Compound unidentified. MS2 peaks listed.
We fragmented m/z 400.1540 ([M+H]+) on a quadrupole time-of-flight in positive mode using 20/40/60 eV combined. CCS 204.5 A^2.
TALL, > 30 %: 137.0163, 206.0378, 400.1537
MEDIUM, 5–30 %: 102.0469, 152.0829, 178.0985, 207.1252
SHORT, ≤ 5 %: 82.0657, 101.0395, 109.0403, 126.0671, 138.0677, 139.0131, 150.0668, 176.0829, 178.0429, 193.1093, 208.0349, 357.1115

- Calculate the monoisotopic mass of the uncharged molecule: 399.1462
- Peak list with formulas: 206.0378 C11H9ClNO+; 126.0671 C5H8N3O+
- Identify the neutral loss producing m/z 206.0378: C9H14N4O
- Elemental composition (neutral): C20H22ClN5O2
- Top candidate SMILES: COc1ccnc(N2CCN(Cc3nc(C)c(-c4ccc(Cl)cc4)o3)CC2)n1
